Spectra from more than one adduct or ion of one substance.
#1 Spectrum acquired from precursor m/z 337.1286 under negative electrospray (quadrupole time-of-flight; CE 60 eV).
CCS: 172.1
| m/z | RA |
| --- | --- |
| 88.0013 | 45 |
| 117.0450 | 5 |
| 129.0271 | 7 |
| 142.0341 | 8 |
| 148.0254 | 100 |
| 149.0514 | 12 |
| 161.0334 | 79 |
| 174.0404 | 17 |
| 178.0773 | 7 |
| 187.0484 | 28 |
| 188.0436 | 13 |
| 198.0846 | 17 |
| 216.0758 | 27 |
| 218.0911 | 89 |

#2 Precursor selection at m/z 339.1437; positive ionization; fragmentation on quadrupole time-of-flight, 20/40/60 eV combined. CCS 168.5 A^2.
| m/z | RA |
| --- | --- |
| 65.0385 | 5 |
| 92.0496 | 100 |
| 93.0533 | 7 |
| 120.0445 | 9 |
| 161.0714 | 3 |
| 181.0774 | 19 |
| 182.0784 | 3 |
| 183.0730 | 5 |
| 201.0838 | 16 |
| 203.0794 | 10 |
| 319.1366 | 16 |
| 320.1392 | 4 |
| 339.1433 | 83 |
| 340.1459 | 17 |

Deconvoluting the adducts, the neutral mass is 338.1359 from 337.1286 as [M-H]-; 338.1364 from 339.1437 as [M+H]+.
So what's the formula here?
C16H17F3N4O
Fragment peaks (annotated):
from the [M+H]+ precursor, 319.1366 C16H17F2N4O+; 203.0794 C9H10F3N2+; 183.0730 C9H9F2N2+; 120.0445 C7H6NO+; 92.0496 C6H6N+
Connectivity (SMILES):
Cc1cccnc1C(=O)N1CCCC(c2ncc(C(F)(F)F)[nH]2)C1
